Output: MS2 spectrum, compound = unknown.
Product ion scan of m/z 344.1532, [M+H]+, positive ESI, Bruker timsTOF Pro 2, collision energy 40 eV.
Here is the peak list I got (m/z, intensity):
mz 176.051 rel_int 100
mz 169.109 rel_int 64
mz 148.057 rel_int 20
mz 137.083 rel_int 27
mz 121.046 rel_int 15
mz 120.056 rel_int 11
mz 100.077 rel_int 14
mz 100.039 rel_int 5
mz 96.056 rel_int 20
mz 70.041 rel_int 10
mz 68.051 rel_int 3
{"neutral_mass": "343.1445", "formula": "C17H18FN5O2", "groups": "amide; methoxy; benzene ring; indole; pyrrolidine; aryl fluoride", "smiles": "COC1CC(c2ncn[nH]2)N(C(=O)c2cc3c(C)cc(F)cc3[nH]2)C1"}
